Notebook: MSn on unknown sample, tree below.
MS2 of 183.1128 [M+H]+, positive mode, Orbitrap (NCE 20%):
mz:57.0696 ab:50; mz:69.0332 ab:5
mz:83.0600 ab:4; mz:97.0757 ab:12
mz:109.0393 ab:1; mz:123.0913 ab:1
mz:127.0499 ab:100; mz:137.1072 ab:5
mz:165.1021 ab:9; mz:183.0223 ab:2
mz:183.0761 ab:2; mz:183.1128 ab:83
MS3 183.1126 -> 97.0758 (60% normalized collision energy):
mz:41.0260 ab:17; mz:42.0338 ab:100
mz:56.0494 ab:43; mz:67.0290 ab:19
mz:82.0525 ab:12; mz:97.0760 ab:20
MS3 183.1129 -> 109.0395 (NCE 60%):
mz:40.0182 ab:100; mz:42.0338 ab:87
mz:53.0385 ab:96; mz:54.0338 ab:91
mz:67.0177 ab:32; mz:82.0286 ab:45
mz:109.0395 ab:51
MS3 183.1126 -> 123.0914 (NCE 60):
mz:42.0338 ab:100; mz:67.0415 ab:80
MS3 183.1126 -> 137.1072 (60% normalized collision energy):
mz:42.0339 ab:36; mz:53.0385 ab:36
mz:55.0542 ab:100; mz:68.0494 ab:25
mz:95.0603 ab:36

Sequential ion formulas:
C9H15N2O2+ -(C4H6O2)-> C5H9N2+
C9H15N2O2+ -(C4H10O)-> C5H5N2O+
C9H15N2O2+ -(C2H4O2)-> C7H11N2+
C9H15N2O2+ -(CH2O2)-> C8H13N2+
Suggest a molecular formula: C9H14N2O2
Identify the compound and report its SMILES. c1nn(CC(C)C)c(C)c1C(=O)O
